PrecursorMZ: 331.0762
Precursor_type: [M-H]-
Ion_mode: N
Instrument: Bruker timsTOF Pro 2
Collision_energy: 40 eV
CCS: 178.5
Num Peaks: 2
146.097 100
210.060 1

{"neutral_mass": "332.0831", "candidate_formulas": "C16H16N2O4S (+1.2 ppm), C13H15ClF2N4O2 (-5.1 ppm), C14H19ClFN2O2P (-6.6 ppm); 86 CHNOPSFCl formulas within 10 ppm", "formula": "C16H16N2O4S", "smiles": "CC1(C)CN(S(=O)(=O)c2cc(C(=O)O)ccn2)c2ccccc21"}
